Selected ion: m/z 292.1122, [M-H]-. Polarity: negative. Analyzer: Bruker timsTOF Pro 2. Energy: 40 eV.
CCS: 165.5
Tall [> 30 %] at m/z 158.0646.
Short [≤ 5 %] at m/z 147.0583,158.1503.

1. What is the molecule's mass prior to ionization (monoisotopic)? 293.1198
2. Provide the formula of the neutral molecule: C14H19N3O2S
3. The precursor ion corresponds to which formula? C14H18N3O2S-
4. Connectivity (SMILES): C1SCN(C(=O)c2ccncc2)C1C(=O)NC(C)(C)C
